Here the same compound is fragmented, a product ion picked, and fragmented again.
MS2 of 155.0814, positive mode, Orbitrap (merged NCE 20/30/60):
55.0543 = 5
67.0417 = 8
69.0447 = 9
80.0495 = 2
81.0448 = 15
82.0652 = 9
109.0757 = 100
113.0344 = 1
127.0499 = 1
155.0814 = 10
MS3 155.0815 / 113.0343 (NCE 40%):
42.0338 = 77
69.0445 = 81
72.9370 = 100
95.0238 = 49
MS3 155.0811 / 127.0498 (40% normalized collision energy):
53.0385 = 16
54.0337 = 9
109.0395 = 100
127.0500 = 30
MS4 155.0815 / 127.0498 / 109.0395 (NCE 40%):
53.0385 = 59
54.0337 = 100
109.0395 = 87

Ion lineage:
C7H11N2O2+, minus C3H6 gives C4H5N2O2+
C7H11N2O2+, minus C2H4 gives C5H7N2O2+, minus H2O gives C5H5N2O+
Q: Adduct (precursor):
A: [M+H]+
Q: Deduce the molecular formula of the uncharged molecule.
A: C7H10N2O2
Q: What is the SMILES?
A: CC(C)(C(=O)O)c1cnc[nH]1
